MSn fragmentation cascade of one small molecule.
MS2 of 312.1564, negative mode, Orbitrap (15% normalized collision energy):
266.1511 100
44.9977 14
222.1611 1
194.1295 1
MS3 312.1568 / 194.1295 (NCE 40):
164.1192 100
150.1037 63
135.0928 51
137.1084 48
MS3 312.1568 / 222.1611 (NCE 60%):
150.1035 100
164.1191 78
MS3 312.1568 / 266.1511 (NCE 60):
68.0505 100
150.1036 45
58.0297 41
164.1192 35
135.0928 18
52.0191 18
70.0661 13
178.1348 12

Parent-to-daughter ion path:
C14H22N3O5-, minus C4H6O4 gives C10H16N3O-
C14H22N3O5-, minus C2H2O4 gives C12H20N3O-
C14H22N3O5-, minus CH2O2 gives C13H20N3O3-
adduct: [M+HCOO]-
formula: C13H21N3O3
smiles: CCN(CCO)c1cc(C(C)(C)C)nc(C(=O)O)n1
